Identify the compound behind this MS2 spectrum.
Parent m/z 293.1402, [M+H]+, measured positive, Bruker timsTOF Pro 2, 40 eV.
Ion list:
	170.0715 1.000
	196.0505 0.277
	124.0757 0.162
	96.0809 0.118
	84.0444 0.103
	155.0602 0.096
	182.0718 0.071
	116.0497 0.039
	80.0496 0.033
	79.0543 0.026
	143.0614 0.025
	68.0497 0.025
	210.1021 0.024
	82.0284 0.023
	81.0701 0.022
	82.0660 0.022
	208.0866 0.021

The [M+H]+ assignment implies a neutral mass of 293.1402 - 1.0073 = 292.1329 Da.
Elemental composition C17H16N4O (+1.8 ppm, RDBE 12), picked from 25 formulas within 10 ppm.
With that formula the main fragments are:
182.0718 C11H8N3+, loss of C6H9NO
170.0715 C10H8N3+, loss of C7H9NO
155.0602 C10H7N2+, loss of C7H10N2O
124.0757 C7H10NO+, loss of C10H7N3
96.0809 C6H10N+, loss of C11H7N3O
84.0444 C4H6NO+, loss of C13H11N3
80.0496 C5H6N+, loss of C12H11N3O
Structural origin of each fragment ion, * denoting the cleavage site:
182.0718 *C(*)Nc1c(C#N)cnc2ccccc12
170.0715 *Nc1c(C#N)cnc2ccccc12
155.0602 *c1c(C#N)cnc2ccccc12
124.0757 *C1CC(=O)N(C2CC2)C1
We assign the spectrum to 4-[(1-cyclopropyl-5-oxopyrrolidin-3-yl)amino]quinoline-3-carbonitrile, formula C17H16N4O, SMILES N#Cc1cnc2ccccc2c1NC1CC(=O)N(C2CC2)C1.
